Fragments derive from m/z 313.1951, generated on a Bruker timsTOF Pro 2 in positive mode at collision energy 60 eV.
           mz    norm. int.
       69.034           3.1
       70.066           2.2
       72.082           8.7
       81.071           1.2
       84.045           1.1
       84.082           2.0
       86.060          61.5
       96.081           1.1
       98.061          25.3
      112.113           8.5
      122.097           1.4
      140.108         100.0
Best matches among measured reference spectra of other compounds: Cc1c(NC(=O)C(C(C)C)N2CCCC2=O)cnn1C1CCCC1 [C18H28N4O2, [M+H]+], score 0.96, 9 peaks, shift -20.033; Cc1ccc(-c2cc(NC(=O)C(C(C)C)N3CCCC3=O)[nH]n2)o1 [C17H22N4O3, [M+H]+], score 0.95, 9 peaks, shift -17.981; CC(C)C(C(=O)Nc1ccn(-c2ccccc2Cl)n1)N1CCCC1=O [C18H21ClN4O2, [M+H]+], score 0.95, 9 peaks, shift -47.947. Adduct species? [M+H]+. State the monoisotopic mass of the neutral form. 312.1871. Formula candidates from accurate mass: C16H28N2O2S (+2.2 ppm), C8H25ClN10O (-7.4 ppm), C11H26F2N6S (-9.4 ppm); 23 CHNOPSFCl formulas within 10 ppm. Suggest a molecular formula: C16H28N2O2S. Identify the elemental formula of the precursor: C16H29N2O2S+. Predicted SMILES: CSC1CCCC(NC(=O)C(C(C)C)N2CCCC2=O)C1.
